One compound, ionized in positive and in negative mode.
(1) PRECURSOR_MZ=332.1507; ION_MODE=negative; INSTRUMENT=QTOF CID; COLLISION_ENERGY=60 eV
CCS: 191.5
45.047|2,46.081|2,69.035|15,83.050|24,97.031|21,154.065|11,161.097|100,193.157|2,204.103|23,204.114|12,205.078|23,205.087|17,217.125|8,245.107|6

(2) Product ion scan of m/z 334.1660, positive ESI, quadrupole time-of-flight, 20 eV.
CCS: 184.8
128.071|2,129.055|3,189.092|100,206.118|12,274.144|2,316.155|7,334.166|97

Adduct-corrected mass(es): 333.1580 from 332.1507 as [M-H]-; 333.1587 from 334.1660 as [M+H]+.
FORMULA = C18H23NO5
FRAGMENTS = from the [M+H]+ precursor, 316.155 C18H22NO4+, 206.118 C12H16NO2+, 189.092 C12H13O2+, 129.055 C6H9O3+
SMILES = O=C(O)CC1(NC(=O)c2ccc(C3CCOCC3)cc2)CCOC1
NAME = 2-{3-[4-(oxan-4-yl)benzamido]oxolan-3-yl}acetic acid
